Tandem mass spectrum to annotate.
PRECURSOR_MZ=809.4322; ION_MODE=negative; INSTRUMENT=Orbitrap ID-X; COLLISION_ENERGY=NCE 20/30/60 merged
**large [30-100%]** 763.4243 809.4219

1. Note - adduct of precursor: [M+HCOO]-
2. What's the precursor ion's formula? C42H65O15-
3. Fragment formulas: 763.4243 C41H63O13-
4. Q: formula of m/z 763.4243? C41H63O13-
5. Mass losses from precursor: CH2O2 (formic acid from the adduct) to 763.4243
6. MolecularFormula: C41H64O13
7. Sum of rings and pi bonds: 10
8. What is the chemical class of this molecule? Steroids and steroid derivatives / Steroid lactones
9. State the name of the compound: digitoxin
10. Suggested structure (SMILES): CC1OC(OC2C(O)CC(OC3C(O)CC(OC4CCC5(C)C(CCC6C5CCC5(C)C(C7=CC(=O)OC7)CCC65O)C4)OC3C)OC2C)CC(O)C1O
11. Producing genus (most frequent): Digitalis
